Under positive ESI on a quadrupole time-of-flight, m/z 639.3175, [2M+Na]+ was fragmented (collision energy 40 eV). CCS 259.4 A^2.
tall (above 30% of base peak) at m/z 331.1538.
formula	C18H20N4O
precursor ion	C36H40N8NaO2+
